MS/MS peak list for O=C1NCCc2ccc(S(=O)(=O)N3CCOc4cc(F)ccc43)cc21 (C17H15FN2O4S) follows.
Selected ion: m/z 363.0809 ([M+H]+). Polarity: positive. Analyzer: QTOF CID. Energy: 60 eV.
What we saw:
low: 77.0403, 89.0395, 134.0425, 146.0604, 102.0469 | mid: 138.0355, 124.0563, 152.0517, 129.0579, 104.0504, 90.0470, 83.0300, 153.0596, 97.0458, 165.0003, 111.0247, 125.0401, 95.0292 | high: 147.0692, 118.0420
Ion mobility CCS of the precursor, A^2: 173.2
